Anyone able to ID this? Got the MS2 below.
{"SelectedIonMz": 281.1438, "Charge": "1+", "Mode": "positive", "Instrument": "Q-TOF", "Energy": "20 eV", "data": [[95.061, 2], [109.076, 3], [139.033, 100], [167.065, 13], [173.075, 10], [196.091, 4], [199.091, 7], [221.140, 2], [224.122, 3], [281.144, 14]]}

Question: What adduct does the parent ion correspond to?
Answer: [M+H]+
Question: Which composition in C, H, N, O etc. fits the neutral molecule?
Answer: C13H20N4OS
Question: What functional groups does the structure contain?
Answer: amide, tertiary amine, thioether, pyrazole
Question: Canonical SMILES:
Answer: Cn1cc(C2CSCCN2CC(=O)NC2CC2)cn1
